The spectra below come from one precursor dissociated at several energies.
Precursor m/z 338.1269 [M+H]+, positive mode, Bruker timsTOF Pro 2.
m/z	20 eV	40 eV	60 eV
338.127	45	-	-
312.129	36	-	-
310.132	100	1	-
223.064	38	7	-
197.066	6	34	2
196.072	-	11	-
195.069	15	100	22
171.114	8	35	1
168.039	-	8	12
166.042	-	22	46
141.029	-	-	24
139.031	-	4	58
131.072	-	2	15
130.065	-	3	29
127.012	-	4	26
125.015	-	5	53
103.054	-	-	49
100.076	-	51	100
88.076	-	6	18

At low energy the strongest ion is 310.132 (C15H21ClN3O2+), but at high energy 100.076 (C5H10NO+) outgrows it.
Q: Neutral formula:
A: C16H20ClN3O3
Q: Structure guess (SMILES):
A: O=C1NCCN(CC(=O)N2CCOCC2)C1c1ccccc1Cl
